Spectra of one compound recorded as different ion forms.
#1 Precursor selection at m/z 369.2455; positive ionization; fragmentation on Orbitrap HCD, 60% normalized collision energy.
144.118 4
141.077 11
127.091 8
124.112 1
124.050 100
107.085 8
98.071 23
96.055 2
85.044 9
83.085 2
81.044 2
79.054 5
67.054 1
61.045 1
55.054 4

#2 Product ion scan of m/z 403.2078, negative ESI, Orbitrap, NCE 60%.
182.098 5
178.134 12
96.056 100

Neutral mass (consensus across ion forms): 368.2382 from 369.2455 as [M+H]+, 368.2384 from 403.2078 as [M+Cl]-
Formula	C19H30F2N4O
Fragments	from the [M+H]+ precursor, 141.077 C5H9N4O+; 127.091 C8H12F+; 124.050 C5H6N3O+; 98.071 C4H8N3+; 85.044 C5H6F+
Smiles	Cc1cn(C2CCCCC2)nc1NC(=O)NC(C)C1CCC(F)(F)CC1
